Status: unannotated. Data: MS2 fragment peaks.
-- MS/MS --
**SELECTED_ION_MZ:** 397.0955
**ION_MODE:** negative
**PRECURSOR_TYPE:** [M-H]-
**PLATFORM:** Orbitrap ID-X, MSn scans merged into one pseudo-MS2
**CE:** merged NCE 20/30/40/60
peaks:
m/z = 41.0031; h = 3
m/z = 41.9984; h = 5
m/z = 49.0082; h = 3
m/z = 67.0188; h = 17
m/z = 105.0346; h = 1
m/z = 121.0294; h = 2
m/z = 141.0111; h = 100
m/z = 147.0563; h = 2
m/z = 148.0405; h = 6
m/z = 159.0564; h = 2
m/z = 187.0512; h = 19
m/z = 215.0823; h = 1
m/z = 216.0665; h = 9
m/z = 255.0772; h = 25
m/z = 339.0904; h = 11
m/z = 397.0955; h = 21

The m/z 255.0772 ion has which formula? C14H11N2O3-
Anyone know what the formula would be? C21H19ClN2O4
Structural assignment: c1cc(OCC(=O)Nc2cc(NC(=O)c3ccco3)ccc2C)c(C)cc1Cl
